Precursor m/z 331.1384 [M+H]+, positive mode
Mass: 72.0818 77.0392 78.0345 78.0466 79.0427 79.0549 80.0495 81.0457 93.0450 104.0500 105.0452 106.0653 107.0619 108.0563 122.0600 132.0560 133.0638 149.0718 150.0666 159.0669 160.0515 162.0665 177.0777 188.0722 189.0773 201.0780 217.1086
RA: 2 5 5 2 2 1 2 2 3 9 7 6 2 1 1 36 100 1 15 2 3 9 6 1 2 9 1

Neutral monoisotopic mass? 330.1304
Which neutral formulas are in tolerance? C10H27N4O2PS2 (-0.5 ppm), C15H21F2N2O2P (+0.8 ppm), C9H23N4O7P (+2.1 ppm), C14H17F3N4O2 (+2.3 ppm), C13H22ClF3N2O2 (-3.2 ppm); 58 CHNOPSFCl formulas within 10 ppm
Which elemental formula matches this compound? C14H17F3N4O2
Major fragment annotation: 162.0665 C8H8N3O+; 132.0560 C7H6N3+
How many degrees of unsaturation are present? 7
Molecular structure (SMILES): c1nc2n[nH]c(C)c2cc1C(=O)NC(C(C)C)C(O)C(F)(F)F
Which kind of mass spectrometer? Bruker timsTOF Pro 2
Collision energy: 60 eV
Collision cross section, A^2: 177.5
